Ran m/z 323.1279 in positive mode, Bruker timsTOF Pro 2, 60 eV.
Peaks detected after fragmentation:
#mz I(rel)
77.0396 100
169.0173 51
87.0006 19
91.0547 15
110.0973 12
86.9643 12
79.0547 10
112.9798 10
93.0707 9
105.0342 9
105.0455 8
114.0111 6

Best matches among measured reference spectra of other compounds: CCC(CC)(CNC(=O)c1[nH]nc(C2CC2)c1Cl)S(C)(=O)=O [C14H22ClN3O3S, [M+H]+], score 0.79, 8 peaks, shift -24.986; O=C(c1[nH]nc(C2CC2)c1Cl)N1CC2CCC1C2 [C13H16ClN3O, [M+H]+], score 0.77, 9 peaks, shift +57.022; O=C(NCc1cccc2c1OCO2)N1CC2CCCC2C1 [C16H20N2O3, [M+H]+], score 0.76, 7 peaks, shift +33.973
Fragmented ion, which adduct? [M+H]+
Proposed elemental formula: C15H19ClN4O2
Which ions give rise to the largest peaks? 169.0173 C7H6ClN2O+, 110.0973 C7H12N+, 105.0455 C6H5N2+, 105.0342 C7H5O+, 93.0707 C7H9+, 91.0547 C7H7+, 79.0547 C6H7+, 77.0396 C6H5+
List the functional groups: amide, lactam, pyrazole, aryl chloride
Compound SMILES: O=C1CCC(NC(=O)c2[nH]nc(C3CC3)c2Cl)C(C2CC2)N1
